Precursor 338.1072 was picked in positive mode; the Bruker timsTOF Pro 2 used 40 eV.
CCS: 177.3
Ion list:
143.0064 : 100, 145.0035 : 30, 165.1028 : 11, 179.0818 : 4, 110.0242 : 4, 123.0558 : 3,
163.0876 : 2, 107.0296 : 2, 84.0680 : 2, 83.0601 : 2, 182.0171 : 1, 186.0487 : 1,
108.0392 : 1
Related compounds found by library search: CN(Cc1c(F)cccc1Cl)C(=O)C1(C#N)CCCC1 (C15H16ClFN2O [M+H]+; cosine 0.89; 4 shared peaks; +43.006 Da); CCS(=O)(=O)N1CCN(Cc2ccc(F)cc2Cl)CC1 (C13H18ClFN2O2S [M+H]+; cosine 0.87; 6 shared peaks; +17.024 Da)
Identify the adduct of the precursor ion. [M+H]+
Possible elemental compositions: C17H15N5OS (+0.6 ppm), C16H17ClFN3O2 (+1.8 ppm), C11H22F3NO3S2 (+1.8 ppm), C8H22Cl2FN7S (-5.7 ppm), C17H20FNOS2 (+8.6 ppm); 73 CHNOPSFCl formulas within 10 ppm
What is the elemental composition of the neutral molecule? C16H17ClFN3O2
What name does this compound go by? 1-[(2-chloro-6-fluorophenyl)methyl]-4-(5-methyl-1,2-oxazole-3-carbonyl)piperazine
Output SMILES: Cc1cc(C(=O)N2CCN(Cc3c(F)cccc3Cl)CC2)no1
